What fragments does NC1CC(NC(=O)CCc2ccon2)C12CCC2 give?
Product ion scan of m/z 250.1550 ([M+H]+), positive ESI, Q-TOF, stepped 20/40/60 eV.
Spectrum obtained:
strong (30-100%)	96.0452; 124.0395; 250.1554
medium (5-30%)	77.0383; 91.0548; 93.0696; 110.0962
weak (0-5%)	146.0972; 215.1207; 231.1367; 232.1428
